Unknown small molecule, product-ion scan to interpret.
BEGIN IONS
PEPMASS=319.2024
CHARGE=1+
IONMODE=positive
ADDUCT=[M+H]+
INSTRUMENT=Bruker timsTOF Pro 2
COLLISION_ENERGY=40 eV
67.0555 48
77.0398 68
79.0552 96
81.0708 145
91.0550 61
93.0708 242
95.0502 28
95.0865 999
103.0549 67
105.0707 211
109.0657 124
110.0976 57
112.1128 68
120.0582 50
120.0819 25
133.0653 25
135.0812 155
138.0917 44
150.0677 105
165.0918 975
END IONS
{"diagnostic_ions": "77.0398 = phenyl", "formula": "C18H26N2O3", "groups": "methoxy; urea; benzene ring; pyrrolidine", "smiles": "COc1ccc(CCNC(=O)N2CCC3(CCC3)C2)c(OC)c1"}
